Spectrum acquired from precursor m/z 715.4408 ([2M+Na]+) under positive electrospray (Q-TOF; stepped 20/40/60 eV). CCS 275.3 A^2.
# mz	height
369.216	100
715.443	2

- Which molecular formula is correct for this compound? C20H30N2O3
